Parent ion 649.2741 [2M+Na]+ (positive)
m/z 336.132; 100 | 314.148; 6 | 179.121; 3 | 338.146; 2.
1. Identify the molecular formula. C17H19N3O3
2. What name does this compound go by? 1-[2-(1,3-dioxaindan-5-yl)pyrrolidin-1-yl]-2-(1-methyl-1H-pyrazol-4-yl)ethan-1-one
3. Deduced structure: Cn1cc(CC(=O)N2CCCC2c2ccc3c(c2)OCO3)cn1
4. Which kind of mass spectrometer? Bruker timsTOF Pro 2
5. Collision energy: 40 eV
6. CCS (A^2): 247.3
